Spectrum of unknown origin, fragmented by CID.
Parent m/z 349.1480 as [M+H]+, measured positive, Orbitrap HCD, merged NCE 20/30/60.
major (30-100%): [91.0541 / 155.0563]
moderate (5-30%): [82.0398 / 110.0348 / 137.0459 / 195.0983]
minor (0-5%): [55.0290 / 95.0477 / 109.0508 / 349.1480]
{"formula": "C17H18F2N4O2", "groups": "amide; aniline nitrogen; benzene ring; pyrimidine", "smiles": "C(=O)(NO)c1cnc(NC2(c3ccccc3)CCC(F)(F)CC2)nc1"}
